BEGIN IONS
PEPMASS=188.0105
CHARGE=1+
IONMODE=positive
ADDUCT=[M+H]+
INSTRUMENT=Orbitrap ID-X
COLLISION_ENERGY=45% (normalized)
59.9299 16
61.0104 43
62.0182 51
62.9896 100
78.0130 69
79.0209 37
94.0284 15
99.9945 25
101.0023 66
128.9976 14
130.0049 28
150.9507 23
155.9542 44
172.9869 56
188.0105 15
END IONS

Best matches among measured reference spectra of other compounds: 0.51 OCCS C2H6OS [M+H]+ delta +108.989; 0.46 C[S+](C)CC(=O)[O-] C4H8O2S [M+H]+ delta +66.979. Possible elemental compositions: C5H8ClF2NS (-1.0 ppm), C6H6NO4P (-1.2 ppm), C5H2FN3O4 (+1.5 ppm), C7H6ClNO3 (-2.1 ppm). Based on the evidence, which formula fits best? C7H6ClNO3. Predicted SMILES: COc1nccc(C(=O)O)c1Cl. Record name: 3-Chloro-2-methoxyisonicotinic acid.
